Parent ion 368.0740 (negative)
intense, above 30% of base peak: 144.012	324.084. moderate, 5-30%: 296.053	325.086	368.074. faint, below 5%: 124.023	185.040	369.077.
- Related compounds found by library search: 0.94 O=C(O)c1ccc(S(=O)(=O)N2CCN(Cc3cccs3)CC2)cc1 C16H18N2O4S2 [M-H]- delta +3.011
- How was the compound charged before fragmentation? [M-H]-
- Enter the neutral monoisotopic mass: 369.0817
- Candidate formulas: C18H16ClN5S (-0.6 ppm), C15H19N3O4S2 (-1.1 ppm), C8H22ClFN5O4PS (+2.7 ppm), C10H17ClFN7O3S (+7.2 ppm), C14H22Cl2FN3OS (-8.6 ppm); 131 CHNOPSFCl formulas within 10 ppm
- Anyone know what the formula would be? C15H19N3O4S2
- Annotate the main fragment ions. 324.084 C14H18N3O2S2-; 296.053 C12H14N3O2S2-; 144.012 C5H6NO2S-
- Proposed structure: Cn1cc(S(=O)(=O)N2CCN(Cc3cccs3)CC2)cc1C(=O)O
- Instrument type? Bruker timsTOF Pro 2
- Collision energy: 20 eV
- Collision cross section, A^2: 207.6
